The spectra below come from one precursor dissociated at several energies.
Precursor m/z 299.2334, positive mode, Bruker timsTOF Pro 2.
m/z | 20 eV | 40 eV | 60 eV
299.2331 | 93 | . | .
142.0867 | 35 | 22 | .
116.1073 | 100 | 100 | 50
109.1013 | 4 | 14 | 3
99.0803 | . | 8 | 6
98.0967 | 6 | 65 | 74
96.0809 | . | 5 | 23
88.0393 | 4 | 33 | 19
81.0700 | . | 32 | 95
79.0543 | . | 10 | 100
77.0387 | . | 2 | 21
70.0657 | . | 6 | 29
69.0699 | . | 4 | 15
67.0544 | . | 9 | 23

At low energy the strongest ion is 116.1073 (C6H14NO+), but at high energy 79.0543 (C6H7+) outgrows it.
1. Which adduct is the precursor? [M+H]+
2. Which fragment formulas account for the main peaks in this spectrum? 142.0867 C7H12NO2+, 116.1073 C6H14NO+, 109.1013 C8H13+, 98.0967 C6H12N+, 96.0809 C6H10N+, 81.0700 C6H9+, 79.0543 C6H7+, 77.0387 C6H5+
3. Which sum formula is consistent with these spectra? C16H30N2O3
4. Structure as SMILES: COC1CC(NC(=O)N2CCCC(CO)C2)C1(CC)CC
5. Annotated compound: N-(2,2-diethyl-3-methoxycyclobutyl)-3-(hydroxymethyl)piperidine-1-carboxamide
